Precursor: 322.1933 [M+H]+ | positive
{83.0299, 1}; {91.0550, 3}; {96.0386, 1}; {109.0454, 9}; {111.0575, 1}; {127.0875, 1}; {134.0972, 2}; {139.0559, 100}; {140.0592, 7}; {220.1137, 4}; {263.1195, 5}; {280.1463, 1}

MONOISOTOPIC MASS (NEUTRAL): 321.1853
Possible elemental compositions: C10H24FN9S (+0.3 ppm), C17H24FN3O2 (+2.4 ppm), C20H23N3O (+6.0 ppm), C12H24F5N3O (+6.4 ppm), C10H21F2N9O (+7.2 ppm); 17 CHNOPSFCl formulas within 10 ppm
Candidate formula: C17H24FN3O2
Q: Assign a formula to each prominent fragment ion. 263.1195 C14H16FN2O2+, 220.1137 C13H15FNO+, 139.0559 C8H8FO+, 109.0454 C7H6F+
Top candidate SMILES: COc1cc(F)cc(CN2CCC3C(C2)NC(=O)N3C(C)C)c1
MS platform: Bruker timsTOF Pro 2
CE: 40 eV
Collision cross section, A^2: 177.0
